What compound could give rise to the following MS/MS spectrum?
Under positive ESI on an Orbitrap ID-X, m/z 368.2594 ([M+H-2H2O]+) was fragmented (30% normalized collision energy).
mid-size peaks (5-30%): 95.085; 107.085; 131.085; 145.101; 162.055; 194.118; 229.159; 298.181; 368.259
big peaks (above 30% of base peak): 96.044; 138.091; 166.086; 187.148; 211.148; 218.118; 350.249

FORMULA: C24H37NO4
SMILES: COC1CC(=O)C23C(=O)NC(CC(C)C)C2C(C)C(C)=CC3C=C(C)CCC1O
